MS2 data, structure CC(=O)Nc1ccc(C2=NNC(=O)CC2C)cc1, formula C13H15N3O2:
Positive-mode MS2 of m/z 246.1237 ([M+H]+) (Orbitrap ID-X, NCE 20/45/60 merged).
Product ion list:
  m=43.018;h=2 [C2H3O+]
  m=94.065;h=4 [C6H8N+]
  m=106.065;h=3 [C7H8N+]
  m=111.055;h=13 [C5H7N2O+]
  m=118.065;h=2 [C8H8N+]
  m=119.060;h=5 [C7H7N2+]
  m=120.081;h=10
  m=132.081;h=4 [C9H10N+]
  m=136.076;h=3 [C8H10NO+]
  m=144.081;h=3 [C10H10N+]
  m=145.076;h=5 [C9H9N2+]
  m=146.096;h=5 [C10H12N+]
  m=159.092;h=6 [C10H11N2+]
  m=174.092;h=2 [C11H12NO+]
  m=187.087;h=3 [C11H11N2O+]
  m=188.082;h=2 [C10H10N3O+]
  m=201.102;h=2 [C12H13N2O+]
  m=204.113;h=15 [C11H14N3O+]
  m=205.097;h=3
  m=246.124;h=100 [C13H16N3O2+]
